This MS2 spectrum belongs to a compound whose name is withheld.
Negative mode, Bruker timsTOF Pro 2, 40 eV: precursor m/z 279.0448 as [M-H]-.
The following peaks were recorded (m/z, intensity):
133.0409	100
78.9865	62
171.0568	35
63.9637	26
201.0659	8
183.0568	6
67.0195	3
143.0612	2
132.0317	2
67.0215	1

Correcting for [M-H]-, the parent compound comes out at 279.0448 + 1.0073 = 280.0521 Da.
51 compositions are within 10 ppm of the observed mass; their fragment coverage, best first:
C12H12N2O4S +1.1 ppm, 100%
C8H16F3O3PS +3.9 ppm, 100%
C9H13FN2O5S -3.0 ppm, 99%
C7H13ClN6O2S +4.1 ppm, 99%
Fragment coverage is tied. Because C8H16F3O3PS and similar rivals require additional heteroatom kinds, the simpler C12H12N2O4S is chosen (+1.1 ppm; RDBE 8).
Assign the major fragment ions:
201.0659 C11H9N2O2-, loss of CH2O2S
183.0568 C11H7N2O-, loss of CH4O3S
171.0568 C10H7N2O-, loss of C2H4O3S
133.0409 C7H5N2O-, loss of C5H6O3S
78.9865 CH3O2S-, loss of C11H8N2O2
63.9637 O2S-, loss of C12H11N2O2
Cleavage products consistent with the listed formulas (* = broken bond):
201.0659 *Nc1ccccc1NC(=O)c1ccco1
133.0409 *Nc1ccccc1NC(*)=O
78.9865 *S(C)(=O)=O
The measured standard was N-(2-methanesulfonamidophenyl)furan-2-carboxamide (C12H12N2O4S), SMILES O=S(C)(=O)Nc1ccccc1NC(=O)c1ccco1.
Be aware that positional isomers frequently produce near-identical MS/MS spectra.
